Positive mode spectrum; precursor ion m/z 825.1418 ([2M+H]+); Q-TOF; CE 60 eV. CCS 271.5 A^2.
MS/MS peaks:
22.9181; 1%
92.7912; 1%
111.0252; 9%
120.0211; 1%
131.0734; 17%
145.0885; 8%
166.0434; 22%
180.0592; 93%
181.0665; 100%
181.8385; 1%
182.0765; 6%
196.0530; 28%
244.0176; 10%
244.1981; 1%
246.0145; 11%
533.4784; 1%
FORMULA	C18H21ClN2O3S2
PRECURSOR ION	C36H43Cl2N4O6S4+
FRAGMENTS	145.0885 C10H11N+, 131.0734 C9H9N+, 111.0252 C6H7S+
SMILES	CC(=O)NCCc1ccc(S(=O)(=O)N2CC(C)(C)c3c(Cl)cccc32)s1
